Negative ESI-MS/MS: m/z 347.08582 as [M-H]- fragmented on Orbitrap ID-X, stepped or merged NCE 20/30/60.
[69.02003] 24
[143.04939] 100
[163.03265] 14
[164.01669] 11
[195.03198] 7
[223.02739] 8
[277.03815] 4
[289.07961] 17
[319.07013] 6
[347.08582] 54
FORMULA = C20H16N2O2S
FRAGMENTS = 289.07961 C18H13N2S-, 163.03265 C8H7N2S-, 143.04939 C10H7O-
GROUPS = amide, benzene ring, thiazole
SMILES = Cc1cccc2sc(NC(=O)COc3ccc4ccccc4c3)nc12
